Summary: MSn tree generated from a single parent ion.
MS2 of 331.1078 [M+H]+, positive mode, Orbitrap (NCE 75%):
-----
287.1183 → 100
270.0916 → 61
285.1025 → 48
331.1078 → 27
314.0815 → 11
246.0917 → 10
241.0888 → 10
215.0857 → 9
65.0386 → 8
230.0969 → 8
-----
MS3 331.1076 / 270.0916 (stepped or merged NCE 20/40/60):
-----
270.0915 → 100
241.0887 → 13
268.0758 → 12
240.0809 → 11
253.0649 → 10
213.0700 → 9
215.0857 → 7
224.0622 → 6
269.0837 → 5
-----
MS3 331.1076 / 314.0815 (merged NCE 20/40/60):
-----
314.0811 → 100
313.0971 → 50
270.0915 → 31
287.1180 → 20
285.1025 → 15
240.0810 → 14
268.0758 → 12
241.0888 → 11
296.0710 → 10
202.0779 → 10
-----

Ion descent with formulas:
C20H15N2O3+, minus CH3NO2 gives C19H12NO+
C20H15N2O3+, minus H3N gives C20H12NO3+
Question: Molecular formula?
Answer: C20H14N2O3
Question: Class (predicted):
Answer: Benzopyrans / 1-benzopyrans
Question: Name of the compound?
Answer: Rhodamine 110
Question: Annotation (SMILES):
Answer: N=c1ccc2c(-c3ccccc3C(=O)O)c3ccc(N)cc3oc-2c1
